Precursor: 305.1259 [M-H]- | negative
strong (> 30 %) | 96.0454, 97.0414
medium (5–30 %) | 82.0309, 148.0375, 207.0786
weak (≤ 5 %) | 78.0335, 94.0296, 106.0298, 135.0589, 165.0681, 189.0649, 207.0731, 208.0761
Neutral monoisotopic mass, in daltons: 306.1328. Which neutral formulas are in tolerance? C14H18N4O4 (+1.2 ppm), C11H19FN4O5 (-2.5 ppm), C13H22O8 (+5.6 ppm); 29 CHNOPSFCl formulas within 10 ppm. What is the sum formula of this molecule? C14H18N4O4. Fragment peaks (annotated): 207.0786 C10H11N2O3-; 97.0414 C4H5N2O-; 96.0454 C5H6NO-; 82.0309 C4H4NO-; 78.0335 C5H4N-. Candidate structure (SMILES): Cc1noc(C)c1C(=O)NC1COCC1Oc1cnn(C)c1. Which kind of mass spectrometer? Bruker timsTOF Pro 2. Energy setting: 40 eV. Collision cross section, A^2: 166.4.
